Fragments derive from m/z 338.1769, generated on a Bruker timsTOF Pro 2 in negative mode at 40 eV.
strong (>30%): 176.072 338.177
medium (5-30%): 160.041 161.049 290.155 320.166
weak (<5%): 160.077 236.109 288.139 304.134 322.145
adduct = [M-H]-
neutral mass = 339.1834
precursor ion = C21H24NO3-
fragments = 320.166 C21H22NO2-; 290.155 C20H20NO-; 176.072 C10H10NO2-; 161.049 C9H7NO2-; 160.041 C9H6NO2-
neutral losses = H2O (water) to 320.166
formula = C21H25NO3
rdbe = 10
groups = amide; phenol; benzene ring
smiles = c1(O)ccc(C(C)C)cc1NC(=O)c1cccc(C2CCCOC2)c1
name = N-[2-hydroxy-5-(propan-2-yl)phenyl]-3-(oxan-3-yl)benzamide
